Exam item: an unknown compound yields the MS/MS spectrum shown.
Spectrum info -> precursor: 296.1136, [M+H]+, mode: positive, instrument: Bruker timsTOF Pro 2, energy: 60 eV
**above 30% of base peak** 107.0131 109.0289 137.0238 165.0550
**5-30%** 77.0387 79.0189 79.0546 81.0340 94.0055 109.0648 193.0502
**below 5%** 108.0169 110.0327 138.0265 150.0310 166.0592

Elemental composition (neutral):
C14H17NO6
Candidate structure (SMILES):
COc1cc(C(=O)NCC(C)C(=O)O)cc2c1OCCO2
